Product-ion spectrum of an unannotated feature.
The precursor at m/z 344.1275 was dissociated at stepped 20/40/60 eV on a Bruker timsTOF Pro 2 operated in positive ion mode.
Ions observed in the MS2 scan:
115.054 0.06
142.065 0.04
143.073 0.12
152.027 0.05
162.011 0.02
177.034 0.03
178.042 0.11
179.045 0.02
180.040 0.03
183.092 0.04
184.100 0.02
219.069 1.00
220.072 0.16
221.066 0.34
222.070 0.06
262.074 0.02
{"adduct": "[M+H]+", "fragments": "219.069 C12H12ClN2+; 183.092 C12H11N2+", "formula": "C17H18ClN5O", "rdbe": "11", "smiles": "Cc1nn(-c2ccc(Cl)cc2)c(C)c1CNc1nnc(C2CC2)o1"}
